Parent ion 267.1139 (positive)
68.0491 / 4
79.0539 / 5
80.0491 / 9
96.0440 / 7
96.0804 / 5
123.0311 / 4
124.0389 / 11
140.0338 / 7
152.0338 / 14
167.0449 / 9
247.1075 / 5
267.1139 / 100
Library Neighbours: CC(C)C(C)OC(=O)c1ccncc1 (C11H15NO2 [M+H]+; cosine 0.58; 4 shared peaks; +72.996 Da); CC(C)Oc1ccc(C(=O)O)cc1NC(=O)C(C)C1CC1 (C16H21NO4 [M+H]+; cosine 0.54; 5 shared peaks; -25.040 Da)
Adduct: [M+H]+
Candidate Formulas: C13H15FN2O3 (-0.2 ppm), C14H19O3P (-2.1 ppm), C16H14N2O2 (+4.1 ppm); 11 CHNOPSFCl formulas within 5 ppm
Formula: C13H15FN2O3
Fragments: 247.1075 C13H15N2O3+; 167.0449 C7H7N2O3+; 152.0338 C7H6NO3+; 124.0389 C6H6NO2+; 96.0804 C6H10N+; 96.0440 C5H6NO+; 80.0491 C5H6N+; 79.0539 C6H7+
Neutral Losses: FH (hydrogen fluoride) to 247.1075
Groups: carboxylic acid; amide; pyridine
Smiles: C1CCCC(NC(=O)c2cncc(C(=O)O)c2)C1F
Instrument: Orbitrap ID-X
Collision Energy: merged NCE 15/20/60
